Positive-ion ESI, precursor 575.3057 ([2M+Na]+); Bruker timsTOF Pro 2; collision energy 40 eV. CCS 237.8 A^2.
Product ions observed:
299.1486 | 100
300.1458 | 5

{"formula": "C14H20N4O2"}
